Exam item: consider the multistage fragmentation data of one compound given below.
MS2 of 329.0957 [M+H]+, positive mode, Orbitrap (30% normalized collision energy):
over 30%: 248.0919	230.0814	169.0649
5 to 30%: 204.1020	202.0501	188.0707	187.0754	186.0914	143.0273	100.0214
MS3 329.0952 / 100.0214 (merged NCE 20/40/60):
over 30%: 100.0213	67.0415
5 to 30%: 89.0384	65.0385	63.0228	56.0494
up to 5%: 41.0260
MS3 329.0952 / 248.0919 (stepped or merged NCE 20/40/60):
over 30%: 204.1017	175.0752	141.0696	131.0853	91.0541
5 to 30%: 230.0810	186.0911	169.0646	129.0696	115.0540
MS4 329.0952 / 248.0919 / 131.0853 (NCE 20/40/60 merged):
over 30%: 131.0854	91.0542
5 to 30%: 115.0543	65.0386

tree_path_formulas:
C17H17N2O3S+, minus C13H11NO3 gives C4H6NS+
Determine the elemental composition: C17H16N2O3S. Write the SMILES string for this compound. O=C1OC2(CCN(C(=O)Nc3cccs3)CC2)c2ccccc21.
